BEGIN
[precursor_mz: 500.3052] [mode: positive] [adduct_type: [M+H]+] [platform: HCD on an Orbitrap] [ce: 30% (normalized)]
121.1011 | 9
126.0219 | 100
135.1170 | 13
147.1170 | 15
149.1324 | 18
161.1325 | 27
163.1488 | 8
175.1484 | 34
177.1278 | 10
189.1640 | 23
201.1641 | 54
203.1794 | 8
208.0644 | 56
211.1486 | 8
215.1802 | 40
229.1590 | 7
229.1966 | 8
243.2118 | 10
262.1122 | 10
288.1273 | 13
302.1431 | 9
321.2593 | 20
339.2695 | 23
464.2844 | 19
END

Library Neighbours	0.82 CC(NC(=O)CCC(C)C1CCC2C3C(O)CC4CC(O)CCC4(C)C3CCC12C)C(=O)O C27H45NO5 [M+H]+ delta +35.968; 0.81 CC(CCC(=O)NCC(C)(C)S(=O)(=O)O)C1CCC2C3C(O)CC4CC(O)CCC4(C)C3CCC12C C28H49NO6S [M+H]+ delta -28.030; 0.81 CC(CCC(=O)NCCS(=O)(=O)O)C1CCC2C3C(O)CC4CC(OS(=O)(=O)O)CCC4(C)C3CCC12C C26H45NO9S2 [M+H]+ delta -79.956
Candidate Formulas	C26H45NO6S (+2.3 ppm), C18H42ClN9O5 (-3.6 ppm), C25H40F3N5S (+4.5 ppm); 53 CHNOPSFCl formulas within 5 ppm
Formula	C26H45NO6S
Fragments	208.0644 C7H14NO4S+, 201.1641 C15H21+, 126.0219 C2H8NO3S+
Smiles	CC(CCC(=O)NCCS(=O)(=O)O)C1CCC2C3C(O)CC4CC(O)CCC4(C)C3CCC12C
Main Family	Hominidae
